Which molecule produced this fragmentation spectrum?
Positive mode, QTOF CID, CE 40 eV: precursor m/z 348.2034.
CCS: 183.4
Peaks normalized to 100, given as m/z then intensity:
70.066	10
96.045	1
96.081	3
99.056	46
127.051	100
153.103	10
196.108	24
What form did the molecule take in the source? [M+H]+. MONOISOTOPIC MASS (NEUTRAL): 347.1957. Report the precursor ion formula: C17H26N5O3+. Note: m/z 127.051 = C5H7N2O2+. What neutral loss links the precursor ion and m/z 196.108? C8H12N2O. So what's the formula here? C17H25N5O3. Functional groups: imide; tertiary amine; urea; pyridine; pyrrolidine. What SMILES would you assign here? C1CN(CCN2C(=O)CNC2=O)CC1Oc1ccnc(CN(C)C)c1.
